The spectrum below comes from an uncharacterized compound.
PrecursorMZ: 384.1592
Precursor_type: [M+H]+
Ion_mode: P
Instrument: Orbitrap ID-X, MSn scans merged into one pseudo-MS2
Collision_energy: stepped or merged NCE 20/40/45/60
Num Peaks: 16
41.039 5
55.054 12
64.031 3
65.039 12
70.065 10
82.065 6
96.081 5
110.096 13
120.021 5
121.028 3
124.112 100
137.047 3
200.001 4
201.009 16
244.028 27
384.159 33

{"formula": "C17H25N3O5S", "smiles": "S(N)(=O)(=O)c1cc(OC)c(OC)c(C(=O)NCC2CCCN2CC=C)c1", "name": "Veralipride"}
